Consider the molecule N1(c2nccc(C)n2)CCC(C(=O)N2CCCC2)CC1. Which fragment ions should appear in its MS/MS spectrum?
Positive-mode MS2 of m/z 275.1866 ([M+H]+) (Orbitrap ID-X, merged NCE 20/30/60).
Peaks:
55.054 [14%] "C4H7+"; 72.081 [13%] "C4H10N+"; 109.040 [37%]; 122.071 [72%] "C6H8N3+"; 126.091 [11%] "C7H12NO+"; 148.087 [44%] "C8H10N3+"; 151.086 [17%] "C8H11N2O+"; 174.103 [8%] "C10H12N3+"; 176.118 [53%] "C10H14N3+"; 204.113 [100%] "C11H14N3O+"; 275.187 [81%] "C15H23N4O+"
